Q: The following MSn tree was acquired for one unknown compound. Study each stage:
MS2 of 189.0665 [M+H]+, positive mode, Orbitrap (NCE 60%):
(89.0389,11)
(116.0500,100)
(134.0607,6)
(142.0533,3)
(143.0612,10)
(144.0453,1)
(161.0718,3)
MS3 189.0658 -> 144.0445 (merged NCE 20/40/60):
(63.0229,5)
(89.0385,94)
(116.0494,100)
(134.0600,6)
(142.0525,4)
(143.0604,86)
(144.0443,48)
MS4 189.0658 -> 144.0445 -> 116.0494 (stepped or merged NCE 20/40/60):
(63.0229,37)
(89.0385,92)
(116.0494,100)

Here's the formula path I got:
C10H9N2O2+ -(CH3NO)-> C9H6NO+ -(CO)-> C8H6N+
Molecular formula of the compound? C10H8N2O2
Structure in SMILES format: Nc1c(C(=O)O)ncc2ccccc12
Chemical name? 4-aminoisoquinoline-3-carboxylic acid
